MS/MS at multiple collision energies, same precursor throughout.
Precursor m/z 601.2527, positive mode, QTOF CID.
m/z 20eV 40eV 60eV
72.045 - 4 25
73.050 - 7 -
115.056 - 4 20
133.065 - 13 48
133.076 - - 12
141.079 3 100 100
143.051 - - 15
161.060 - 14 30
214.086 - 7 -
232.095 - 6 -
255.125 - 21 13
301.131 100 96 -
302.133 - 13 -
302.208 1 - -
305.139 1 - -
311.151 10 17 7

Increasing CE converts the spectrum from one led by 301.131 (C15H17N4O3+) to one led by 141.079 (C5H9N4O+).
1. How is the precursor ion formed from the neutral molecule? [2M+H]+
2. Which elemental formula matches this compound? C15H16N4O3
3. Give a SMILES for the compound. O=C(CCn1ccnn1)NC1CC(C(=O)O)c2ccccc21
4. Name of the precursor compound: 3-[3-(1H-1,2,3-triazol-1-yl)propanamido]-2,3-dihydro-1H-indene-1-carboxylic acid
